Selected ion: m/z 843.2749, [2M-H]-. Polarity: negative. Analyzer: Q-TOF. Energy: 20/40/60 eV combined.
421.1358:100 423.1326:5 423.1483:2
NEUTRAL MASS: 422.1413
FORMULA: C22H22N4O3S
